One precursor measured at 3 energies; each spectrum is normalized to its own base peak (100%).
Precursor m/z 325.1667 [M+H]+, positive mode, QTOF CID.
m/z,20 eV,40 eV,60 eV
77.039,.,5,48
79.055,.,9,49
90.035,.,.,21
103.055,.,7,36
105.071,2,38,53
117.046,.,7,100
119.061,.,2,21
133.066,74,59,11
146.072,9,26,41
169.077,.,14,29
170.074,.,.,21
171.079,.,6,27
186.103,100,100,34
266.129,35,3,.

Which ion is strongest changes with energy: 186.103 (C11H12N3+) at the low end, 117.046 (C7H5N2+) at the high end.
Peak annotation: 266.129 C16H16N3O+; 186.103 C11H12N3+; 170.074 C10H8N3+; 169.077 C11H9N2+; 146.072 C8H8N3+; 133.066 C9H9O+; 119.061 C7H7N2+; 117.046 C7H5N2+
Which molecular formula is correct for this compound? C18H20N4O2
Which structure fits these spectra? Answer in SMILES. CC(=O)NCc1ccc(C2CCCN2c2nccc(C)c2C#N)o1
